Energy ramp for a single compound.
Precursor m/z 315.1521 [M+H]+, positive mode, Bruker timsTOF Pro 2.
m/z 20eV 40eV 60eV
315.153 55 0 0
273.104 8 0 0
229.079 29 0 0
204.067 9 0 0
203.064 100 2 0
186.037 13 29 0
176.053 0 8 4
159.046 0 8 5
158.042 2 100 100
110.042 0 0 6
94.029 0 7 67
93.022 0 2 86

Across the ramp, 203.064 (C8H9F2N2O2+) is the base peak at the low end and 158.042 (C7H6F2NO+) at the high end.
- Can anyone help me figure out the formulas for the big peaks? 229.079 C10H11F2N2O2+; 203.064 C8H9F2N2O2+; 186.037 C8H6F2NO2+; 158.042 C7H6F2NO+
- Give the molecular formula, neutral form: C15H20F2N2O3
- Suggested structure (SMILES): CC1CC(NC(=O)c2cccc(OCC(F)F)n2)CC(C)O1
- Any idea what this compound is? 6-(2,2-difluoroethoxy)-N-(2,6-dimethyloxan-4-yl)pyridine-2-carboxamide
